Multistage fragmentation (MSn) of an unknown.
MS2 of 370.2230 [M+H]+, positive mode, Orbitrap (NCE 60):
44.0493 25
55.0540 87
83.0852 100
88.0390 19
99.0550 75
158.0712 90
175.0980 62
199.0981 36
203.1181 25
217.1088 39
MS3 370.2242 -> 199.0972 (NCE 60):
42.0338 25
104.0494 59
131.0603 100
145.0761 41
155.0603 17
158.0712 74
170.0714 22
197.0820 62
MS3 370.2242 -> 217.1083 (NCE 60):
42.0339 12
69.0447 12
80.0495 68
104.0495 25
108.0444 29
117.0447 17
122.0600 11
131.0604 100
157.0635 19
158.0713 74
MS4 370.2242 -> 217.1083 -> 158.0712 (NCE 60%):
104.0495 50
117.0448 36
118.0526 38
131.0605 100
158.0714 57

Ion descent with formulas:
C20H28N5O2+ -(C9H17NO2)-> C11H11N4+
C20H28N5O2+ -(C9H15NO)-> C11H13N4O+ -(C2H5NO)-> C9H8N3+
Proposed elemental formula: C20H27N5O2
SMILES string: CC(CC(=O)NCc1cccnc1-n1ccnc1)NC(=O)C1CCCCC1
